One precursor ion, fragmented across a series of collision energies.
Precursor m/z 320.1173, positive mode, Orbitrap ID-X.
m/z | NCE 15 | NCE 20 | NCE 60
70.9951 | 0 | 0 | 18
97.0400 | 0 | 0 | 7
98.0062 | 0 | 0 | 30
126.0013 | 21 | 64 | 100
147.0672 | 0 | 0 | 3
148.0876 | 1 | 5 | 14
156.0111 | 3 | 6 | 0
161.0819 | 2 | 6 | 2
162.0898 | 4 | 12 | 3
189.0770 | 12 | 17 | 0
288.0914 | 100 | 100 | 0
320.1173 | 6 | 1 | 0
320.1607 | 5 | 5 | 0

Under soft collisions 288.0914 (C13H14N5OS+) leads; under hard collisions 126.0013 (C5H4NOS+) leads.
{"adduct": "[M+H]+", "fragments": "288.0914 C13H14N5OS+; 189.0770 C9H9N4O+; 162.0898 C8H10N4+; 148.0876 C8H10N3+; 126.0013 C5H4NOS+; 98.0062 C4H4NS+", "formula": "C14H17N5O2S", "name": "2-{4-[4-(methoxymethyl)-1,3-thiazole-5-carbonyl]piperazin-1-yl}pyrazine", "smiles": "COCc1ncsc1C(=O)N1CCN(c2cnccn2)CC1"}
